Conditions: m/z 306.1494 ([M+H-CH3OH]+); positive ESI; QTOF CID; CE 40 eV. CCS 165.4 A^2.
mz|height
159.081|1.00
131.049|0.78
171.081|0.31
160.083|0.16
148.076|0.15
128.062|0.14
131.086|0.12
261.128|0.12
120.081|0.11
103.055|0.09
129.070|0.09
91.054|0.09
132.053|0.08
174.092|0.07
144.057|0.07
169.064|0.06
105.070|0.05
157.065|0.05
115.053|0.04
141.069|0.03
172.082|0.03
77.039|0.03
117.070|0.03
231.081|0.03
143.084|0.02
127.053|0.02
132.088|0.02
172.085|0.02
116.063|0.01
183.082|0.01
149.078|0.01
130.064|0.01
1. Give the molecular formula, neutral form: C21H23NO3
2. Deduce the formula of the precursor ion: C20H20NO2+
3. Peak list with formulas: 159.081 C11H11O+, 148.076 C9H10NO+, 131.049 C9H7O+
4. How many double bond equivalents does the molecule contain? 11
5. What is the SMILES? COCc1cccc(CC(=O)NC(C)c2oc3ccccc3c2C)c1
